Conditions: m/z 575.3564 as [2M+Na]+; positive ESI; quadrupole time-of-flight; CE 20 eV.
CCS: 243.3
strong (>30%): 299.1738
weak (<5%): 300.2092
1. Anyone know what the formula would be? C16H24N2O2
2. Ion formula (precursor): C32H48N4NaO4+
